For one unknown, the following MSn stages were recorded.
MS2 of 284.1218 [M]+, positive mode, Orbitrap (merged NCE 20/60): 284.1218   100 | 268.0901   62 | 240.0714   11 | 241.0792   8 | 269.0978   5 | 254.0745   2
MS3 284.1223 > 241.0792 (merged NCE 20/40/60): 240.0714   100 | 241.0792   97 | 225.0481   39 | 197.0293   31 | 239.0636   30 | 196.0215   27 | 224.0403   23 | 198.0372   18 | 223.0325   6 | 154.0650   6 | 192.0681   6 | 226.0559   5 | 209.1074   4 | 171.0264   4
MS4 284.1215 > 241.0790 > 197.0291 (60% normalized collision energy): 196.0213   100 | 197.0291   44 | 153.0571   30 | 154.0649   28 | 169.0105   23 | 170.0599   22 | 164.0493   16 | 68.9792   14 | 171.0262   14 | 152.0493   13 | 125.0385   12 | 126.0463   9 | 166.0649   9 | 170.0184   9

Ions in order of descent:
C16H18N3S+ -(C2H5N)-> C14H13N2S+ -(C2H6N)-> C12H7NS+
Suggest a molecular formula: C16H18N3S+. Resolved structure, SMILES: CN(C)c1ccc2nc3ccc(=[N+](C)C)cc-3sc2c1.
